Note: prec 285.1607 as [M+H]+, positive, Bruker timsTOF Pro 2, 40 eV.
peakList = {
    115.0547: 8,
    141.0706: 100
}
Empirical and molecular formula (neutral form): C17H20N2O2
Annotated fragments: 141.0706 C11H9+
2D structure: COC1CC(C(N)=O)N(Cc2cccc3ccccc23)C1
